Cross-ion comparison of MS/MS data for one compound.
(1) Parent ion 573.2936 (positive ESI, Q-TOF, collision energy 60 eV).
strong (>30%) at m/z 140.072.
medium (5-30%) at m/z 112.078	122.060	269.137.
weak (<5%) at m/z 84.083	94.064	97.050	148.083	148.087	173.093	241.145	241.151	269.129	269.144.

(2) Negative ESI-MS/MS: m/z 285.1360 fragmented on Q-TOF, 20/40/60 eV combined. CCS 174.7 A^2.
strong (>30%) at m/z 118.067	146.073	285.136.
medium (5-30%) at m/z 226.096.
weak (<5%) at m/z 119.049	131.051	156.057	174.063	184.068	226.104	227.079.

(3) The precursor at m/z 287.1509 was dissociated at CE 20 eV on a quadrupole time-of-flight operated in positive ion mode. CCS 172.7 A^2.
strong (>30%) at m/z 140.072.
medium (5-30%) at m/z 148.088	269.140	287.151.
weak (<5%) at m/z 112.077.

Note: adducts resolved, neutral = 286.1432 from 573.2936 as [2M+H]+, 286.1433 from 285.1360 as [M-H]-, 286.1436 from 287.1509 as [M+H]+.
Q: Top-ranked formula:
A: C15H18N4O2
Q: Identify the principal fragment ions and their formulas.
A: from the [M+H]+ precursor, 269.140 C15H17N4O+, 148.088 C8H10N3+, 140.072 C7H10NO2+
Q: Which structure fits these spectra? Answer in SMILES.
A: Cc1n[nH]c2cc(NC(=O)CC3CCN(C)C3=O)ccc12
